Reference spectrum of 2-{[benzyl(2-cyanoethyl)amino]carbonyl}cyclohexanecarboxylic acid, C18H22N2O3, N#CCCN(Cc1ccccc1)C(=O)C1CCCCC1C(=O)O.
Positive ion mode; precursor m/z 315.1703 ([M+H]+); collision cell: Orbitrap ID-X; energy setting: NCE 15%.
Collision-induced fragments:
s [>30%]: m/z 91.0541 [C7H7+] 297.1597 [C18H21N2O2+]
m [5-30%]: m/z 161.1072 [C10H13N2+] 315.1699 [C18H23N2O3+]
w [<5%]: m/z 120.0807 [C8H10N+]
